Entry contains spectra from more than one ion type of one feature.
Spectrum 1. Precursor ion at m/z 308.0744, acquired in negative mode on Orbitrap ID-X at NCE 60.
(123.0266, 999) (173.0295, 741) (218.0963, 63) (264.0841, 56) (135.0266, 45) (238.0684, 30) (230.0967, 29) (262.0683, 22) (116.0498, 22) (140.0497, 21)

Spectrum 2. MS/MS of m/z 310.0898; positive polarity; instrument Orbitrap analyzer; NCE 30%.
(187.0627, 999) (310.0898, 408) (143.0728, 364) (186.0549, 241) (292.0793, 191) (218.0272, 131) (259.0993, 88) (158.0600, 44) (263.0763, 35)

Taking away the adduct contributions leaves 309.0817 from 308.0744 as [M-H]-; 309.0825 from 310.0898 as [M+H]+.
Identify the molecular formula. C18H15NO2S. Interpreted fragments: from the [M+H]+ precursor, 292.0793 C18H14NOS+; 218.0272 C11H8NO2S+; 187.0627 C11H9NO2+; 186.0549 C11H8NO2+; 143.0728 C10H9N+. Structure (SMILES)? Cc1ccc(SCc2nc3ccccc3cc2C(=O)O)cc1. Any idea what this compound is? 2-{[(4-methylphenyl)sulfanyl]methyl}-3-quinolinecarboxylic acid.
